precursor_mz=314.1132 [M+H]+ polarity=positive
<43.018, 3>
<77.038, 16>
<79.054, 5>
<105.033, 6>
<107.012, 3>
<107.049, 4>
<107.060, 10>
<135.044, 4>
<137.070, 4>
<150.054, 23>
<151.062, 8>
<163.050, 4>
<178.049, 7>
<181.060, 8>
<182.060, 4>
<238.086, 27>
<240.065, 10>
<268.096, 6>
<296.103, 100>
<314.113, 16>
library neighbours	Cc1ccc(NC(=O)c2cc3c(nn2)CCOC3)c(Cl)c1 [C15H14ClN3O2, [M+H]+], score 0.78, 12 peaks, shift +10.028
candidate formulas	C16H15N3O4 (-1.1 ppm), C12H19F3NO3P (+1.5 ppm), C16H18ClF2NO (+4.6 ppm), C13H16FN3O5 (-4.7 ppm); 23 CHNOPSFCl formulas within 5 ppm
formula	C16H15N3O4
diagnostic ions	77.038 = phenyl
smiles	C1COCc2cc(C(=O)Nc3ccc4c(c3)OCCO4)nnc21
instrument	Orbitrap ID-X
collision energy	45% (normalized)
